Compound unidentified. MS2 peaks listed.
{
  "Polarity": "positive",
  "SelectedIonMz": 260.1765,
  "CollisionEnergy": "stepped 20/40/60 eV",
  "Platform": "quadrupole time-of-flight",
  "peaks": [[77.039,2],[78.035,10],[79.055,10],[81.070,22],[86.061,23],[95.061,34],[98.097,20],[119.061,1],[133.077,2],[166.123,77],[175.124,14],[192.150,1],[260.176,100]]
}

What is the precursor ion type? [M+H]+. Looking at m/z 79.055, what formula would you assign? C6H7+. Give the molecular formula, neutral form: C15H21N3O. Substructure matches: amide, aniline nitrogen, pyridine. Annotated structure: O=C(NC1CCC(Nc2ccccn2)CC1)C1CC1.
